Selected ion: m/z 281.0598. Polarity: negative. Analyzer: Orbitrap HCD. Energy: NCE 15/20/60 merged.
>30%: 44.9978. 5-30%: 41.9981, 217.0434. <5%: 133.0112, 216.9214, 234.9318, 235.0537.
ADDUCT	[M+HCOO]-
CANDIDATE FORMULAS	C9H14FO4P (+0.9 ppm), C11H12N2O2S (-1.5 ppm), C11H9F5 (-3.6 ppm), C6H12F4N2OS (+4.0 ppm), C19H8 (-4.2 ppm); 10 CHNOPSFCl formulas within 5 ppm
FORMULA	C11H12N2O2S
DIAGNOSTIC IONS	41.9981 = cyanate
CLASS	Organoheterocyclic compounds > Benzothiophenes > 1-benzothiophenes
SMILES	CC(c1cc2ccccc2s1)N(O)C(N)=O
NAME	Zileuton
